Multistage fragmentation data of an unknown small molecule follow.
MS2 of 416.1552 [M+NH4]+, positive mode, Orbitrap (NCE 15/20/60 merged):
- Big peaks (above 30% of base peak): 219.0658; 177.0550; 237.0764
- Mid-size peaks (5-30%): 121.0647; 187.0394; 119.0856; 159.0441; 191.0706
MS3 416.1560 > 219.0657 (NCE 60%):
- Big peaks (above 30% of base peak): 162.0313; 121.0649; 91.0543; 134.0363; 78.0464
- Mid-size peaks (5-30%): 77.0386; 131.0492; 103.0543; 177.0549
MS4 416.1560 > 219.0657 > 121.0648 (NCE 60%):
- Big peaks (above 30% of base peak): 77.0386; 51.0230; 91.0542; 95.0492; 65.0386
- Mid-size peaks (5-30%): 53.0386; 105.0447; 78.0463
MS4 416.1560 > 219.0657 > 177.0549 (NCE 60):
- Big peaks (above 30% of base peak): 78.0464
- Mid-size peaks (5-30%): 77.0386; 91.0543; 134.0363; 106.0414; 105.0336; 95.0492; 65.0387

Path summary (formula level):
C18H26NO10+ -(C6H15NO6)-> C12H11O4+ -(C4H2O3)-> C8H9O+
C18H26NO10+ -(C6H15NO6)-> C12H11O4+ -(C2H2O)-> C10H9O3+
Question: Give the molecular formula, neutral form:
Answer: C18H22O10
Question: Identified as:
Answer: Cnidioside B
Question: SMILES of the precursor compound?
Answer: COc1c(OC2OC(CO)C(O)C(O)C2O)c(CCC(=O)O)cc2ccoc12
